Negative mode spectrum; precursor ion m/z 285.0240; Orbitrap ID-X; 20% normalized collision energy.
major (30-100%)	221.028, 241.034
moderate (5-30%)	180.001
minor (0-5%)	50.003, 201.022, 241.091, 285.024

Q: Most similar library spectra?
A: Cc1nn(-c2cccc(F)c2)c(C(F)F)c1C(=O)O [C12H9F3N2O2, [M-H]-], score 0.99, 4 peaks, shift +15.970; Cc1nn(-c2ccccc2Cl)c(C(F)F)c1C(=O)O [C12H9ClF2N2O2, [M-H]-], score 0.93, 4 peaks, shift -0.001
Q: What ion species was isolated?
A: [M-H]-
Q: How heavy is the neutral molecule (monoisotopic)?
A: 286.0321
Q: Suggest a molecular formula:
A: C12H9ClF2N2O2
Q: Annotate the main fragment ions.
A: 241.034 C11H8ClF2N2-; 221.028 C11H7ClFN2-
Q: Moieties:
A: carboxylic acid, benzene ring, pyrazole, aryl chloride
Q: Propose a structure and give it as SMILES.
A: Cc1nn(-c2cccc(Cl)c2)c(C(F)F)c1C(=O)O
